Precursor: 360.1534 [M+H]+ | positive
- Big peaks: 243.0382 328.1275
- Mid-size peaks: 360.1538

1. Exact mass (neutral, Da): 359.1457
2. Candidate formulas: C11H26FN5O3S2 (0.0 ppm), C16H20F3N3O3 (+1.2 ppm), C11H18FN9O4 (-1.3 ppm), C14H25F3NO4P (-3.4 ppm), C15H22FN3O6 (-8.7 ppm); 71 CHNOPSFCl formulas within 10 ppm
3. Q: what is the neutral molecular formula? C16H20F3N3O3
4. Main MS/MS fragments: 328.1275 C15H17F3N3O2+; 243.0382 C10H6F3N2O2+
5. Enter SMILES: FC(F)(F)Cn1c(=O)[nH]c2cc(C(=O)N(CC)CC(C)OC)ccc21
6. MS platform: Bruker timsTOF Pro 2
7. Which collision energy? 20 eV
8. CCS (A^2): 182.5
